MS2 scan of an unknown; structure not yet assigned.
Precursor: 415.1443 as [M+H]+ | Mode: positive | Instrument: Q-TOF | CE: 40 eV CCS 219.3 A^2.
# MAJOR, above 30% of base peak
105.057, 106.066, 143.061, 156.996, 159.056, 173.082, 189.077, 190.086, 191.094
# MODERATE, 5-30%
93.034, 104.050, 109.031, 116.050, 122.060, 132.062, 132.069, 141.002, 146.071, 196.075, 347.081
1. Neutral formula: C20H22N4O4S
2. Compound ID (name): 4-(cyclopentyloxy)-N-[2-methyl-3-(5-oxo-4,5-dihydro-1H-1,2,4-triazol-4-yl)phenyl]benzene-1-sulfonamide
3. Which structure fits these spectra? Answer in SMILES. Cc1c(NS(=O)(=O)c2ccc(OC3CCCC3)cc2)cccc1-n1cn[nH]c1=O
